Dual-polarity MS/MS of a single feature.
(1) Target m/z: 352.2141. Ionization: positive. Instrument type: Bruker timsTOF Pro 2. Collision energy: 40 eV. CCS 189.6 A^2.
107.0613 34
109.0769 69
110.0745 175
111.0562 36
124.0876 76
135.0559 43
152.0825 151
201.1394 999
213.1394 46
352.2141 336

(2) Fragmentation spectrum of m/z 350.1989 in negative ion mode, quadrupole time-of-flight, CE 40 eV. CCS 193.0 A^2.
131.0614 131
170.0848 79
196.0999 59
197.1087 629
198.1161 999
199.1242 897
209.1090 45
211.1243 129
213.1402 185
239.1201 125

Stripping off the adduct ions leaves 351.2068 from 352.2141 as [M+H]+, 351.2062 from 350.1989 as [M-H]-.
Give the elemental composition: C20H25N5O. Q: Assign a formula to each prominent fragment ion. from the [M-H]- precursor, 213.1402 C14H17N2-; 199.1242 C13H15N2-; 198.1161 C13H14N2-; 197.1087 C13H13N2-; 131.0614 C8H7N2-. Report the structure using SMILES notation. Cc1c(NC(=O)Cn2c(C3CCCCC3)nc3ccccc32)cnn1C.
